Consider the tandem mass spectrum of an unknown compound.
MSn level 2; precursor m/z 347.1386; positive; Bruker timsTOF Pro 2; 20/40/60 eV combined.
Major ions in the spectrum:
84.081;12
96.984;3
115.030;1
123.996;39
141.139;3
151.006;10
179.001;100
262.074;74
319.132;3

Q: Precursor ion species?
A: [M+H]+
Q: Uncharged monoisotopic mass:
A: 346.1309
Q: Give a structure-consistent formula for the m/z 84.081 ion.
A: C5H10N+
Q: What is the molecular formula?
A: C16H19ClN6O
Q: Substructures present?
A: amide, secondary amine, benzene ring, pyrrolidine, aryl chloride
Q: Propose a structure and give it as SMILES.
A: O=C(c1ccc(-n2cnnn2)cc1Cl)N(CC1CCCN1)C1CC1
